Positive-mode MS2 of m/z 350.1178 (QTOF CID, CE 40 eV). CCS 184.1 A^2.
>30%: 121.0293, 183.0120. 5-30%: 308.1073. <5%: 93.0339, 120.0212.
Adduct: [M+H]+. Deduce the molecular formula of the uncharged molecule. C16H19N3O4S. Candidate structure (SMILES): O=C(c1ccc(S(C)(=O)=O)cc1)N1CCCC(c2noc(C)n2)C1.
